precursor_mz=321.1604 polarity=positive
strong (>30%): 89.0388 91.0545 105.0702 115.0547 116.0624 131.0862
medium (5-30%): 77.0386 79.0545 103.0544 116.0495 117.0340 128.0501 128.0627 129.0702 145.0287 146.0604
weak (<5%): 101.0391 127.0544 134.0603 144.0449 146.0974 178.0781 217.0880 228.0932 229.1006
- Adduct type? [M+H]+
- Which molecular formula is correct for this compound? C20H20N2O2
- Fragment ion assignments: 131.0862 C10H11+, 116.0624 C9H8+, 105.0702 C8H9+, 91.0545 C7H7+, 89.0388 C7H5+
- Any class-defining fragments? 91.0545 = benzyl/tropylium, 77.0386 = phenyl
- Elucidated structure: c1cccc2c1CN(C(=O)C1CNC(=O)c3ccccc31)CCC2
- Proposed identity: 4-(2,3,4,5-tetrahydro-1H-2-benzazepine-2-carbonyl)-1,2,3,4-tetrahydroisoquinolin-1-one
- Instrument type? Bruker timsTOF Pro 2
- CE: 60 eV
- CCS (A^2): 173.6
